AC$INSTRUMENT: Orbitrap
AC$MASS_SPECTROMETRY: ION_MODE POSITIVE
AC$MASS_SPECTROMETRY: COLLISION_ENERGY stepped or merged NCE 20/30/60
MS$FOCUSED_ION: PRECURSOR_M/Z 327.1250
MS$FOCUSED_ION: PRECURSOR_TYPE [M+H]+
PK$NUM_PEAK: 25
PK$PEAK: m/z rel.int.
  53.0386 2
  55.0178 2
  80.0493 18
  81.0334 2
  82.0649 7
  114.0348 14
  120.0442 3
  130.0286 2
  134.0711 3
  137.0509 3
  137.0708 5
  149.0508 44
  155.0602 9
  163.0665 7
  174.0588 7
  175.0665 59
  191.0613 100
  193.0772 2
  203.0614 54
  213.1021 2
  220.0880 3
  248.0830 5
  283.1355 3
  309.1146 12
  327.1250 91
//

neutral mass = 326.1179
precursor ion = C17H16FN4O2+
fragments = 203.0614 C11H8FN2O+; 191.0613 C10H8FN2O+; 175.0665 C10H8FN2+; 149.0508 C8H6FN2+; 80.0493 C5H6N+
formula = C17H15FN4O2
rdbe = 12
groups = amide; pyridine; pyrimidine; aryl fluoride
smiles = O=C(Cn1cccc1)N1CCc2nc3ccc(F)cn3c(=O)c2C1
